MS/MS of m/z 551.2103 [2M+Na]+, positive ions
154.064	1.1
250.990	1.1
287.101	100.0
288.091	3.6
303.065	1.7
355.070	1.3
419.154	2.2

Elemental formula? C13H16N2O4. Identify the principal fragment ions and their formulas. 287.101 C13H16N2NaO4+. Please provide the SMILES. C1(C(N)=O)CN(C(=O)Cc2ccccc2O)CCO1. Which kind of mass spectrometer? Bruker timsTOF Pro 2. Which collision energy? 40 eV. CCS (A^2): 217.1.
